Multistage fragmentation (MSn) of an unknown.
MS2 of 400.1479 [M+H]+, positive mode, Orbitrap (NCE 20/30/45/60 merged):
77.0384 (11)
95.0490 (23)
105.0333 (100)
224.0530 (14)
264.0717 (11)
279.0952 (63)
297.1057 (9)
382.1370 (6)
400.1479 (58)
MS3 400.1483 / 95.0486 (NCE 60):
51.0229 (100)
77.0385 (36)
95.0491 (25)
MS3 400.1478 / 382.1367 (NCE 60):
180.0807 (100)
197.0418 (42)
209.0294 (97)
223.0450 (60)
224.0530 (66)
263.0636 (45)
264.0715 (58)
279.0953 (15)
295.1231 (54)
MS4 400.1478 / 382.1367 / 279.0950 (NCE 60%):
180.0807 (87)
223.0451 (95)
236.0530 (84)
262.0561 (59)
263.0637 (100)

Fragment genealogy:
C24H22N3OS+, minus H2O gives C24H20N3S+, minus C7H5N gives C17H15N2S+
FORMULA: C24H21N3OS
CLASS: Benzene and substituted derivatives / Benzoic acids and derivatives
SMILES: CCc1nc(-c2cccc(C)c2)c(-c2ccnc(NC(=O)c3ccccc3)c2)s1
